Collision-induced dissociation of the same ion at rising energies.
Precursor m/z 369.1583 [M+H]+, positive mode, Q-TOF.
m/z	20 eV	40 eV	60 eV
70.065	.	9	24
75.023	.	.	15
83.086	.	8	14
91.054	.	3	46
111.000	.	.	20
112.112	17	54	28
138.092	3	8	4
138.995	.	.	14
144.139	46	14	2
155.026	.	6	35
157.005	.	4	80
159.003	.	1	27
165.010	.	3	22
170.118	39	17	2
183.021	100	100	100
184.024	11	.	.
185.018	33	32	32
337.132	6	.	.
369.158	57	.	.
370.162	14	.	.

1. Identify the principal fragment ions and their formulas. 183.021 C9H8ClO2+; 170.118 C9H16NO2+; 165.010 C9H6ClO+; 157.005 C7H6ClO2+; 155.026 C8H8ClO+; 144.139 C8H18NO+; 138.995 C7H4ClO+; 112.112 C7H14N+
2. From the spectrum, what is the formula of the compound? C18H25ClN2O4
3. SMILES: COC1CCN(C(=O)NCc2cc(Cl)c3c(c2)OCCO3)CC1(C)C
